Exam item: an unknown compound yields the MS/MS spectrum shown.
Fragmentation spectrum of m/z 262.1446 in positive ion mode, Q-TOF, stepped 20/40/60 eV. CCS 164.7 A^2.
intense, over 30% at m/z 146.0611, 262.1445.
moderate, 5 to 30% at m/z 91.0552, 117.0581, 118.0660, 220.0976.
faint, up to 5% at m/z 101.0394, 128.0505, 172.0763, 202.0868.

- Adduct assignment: [M+H]+
- Molecular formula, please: C15H19NO3
- Deduced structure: CC(C)OCC(O)COc1cnc2ccccc2c1
